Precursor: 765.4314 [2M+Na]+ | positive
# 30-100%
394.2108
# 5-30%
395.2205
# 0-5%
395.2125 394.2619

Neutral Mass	371.2209
Formula	C21H29N3O3
Fragments	394.2108 C21H29N3NaO3+
Rdbe	9
Instrument	Bruker timsTOF Pro 2
Collision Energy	40 eV
Ccs	283.1
